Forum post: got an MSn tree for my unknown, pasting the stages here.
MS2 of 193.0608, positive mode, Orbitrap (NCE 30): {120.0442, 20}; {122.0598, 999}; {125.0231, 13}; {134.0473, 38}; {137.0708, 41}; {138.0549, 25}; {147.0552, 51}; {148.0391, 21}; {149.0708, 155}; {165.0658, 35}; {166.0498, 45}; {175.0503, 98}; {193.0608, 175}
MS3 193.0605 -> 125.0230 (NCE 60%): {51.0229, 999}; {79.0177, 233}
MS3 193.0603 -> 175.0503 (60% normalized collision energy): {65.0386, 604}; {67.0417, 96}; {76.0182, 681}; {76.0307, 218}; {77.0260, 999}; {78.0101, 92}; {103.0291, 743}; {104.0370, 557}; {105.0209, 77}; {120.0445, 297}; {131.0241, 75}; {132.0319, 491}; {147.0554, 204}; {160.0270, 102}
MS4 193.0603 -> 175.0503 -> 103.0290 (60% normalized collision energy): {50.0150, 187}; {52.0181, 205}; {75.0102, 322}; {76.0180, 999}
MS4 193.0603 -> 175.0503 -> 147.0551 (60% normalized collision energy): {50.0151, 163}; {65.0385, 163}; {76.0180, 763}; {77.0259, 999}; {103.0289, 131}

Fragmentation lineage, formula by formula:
C9H9N2O3+ -(H2O)-> C9H7N2O2+ -(C3H4O2)-> C6H3N2+
C9H9N2O3+ -(H2O)-> C9H7N2O2+ -(CO)-> C8H7N2O+
Ionized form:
[M+H]+
Top-ranked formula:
C9H8N2O3
Structural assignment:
COc1ccc2c(C(=O)O)cnn2c1
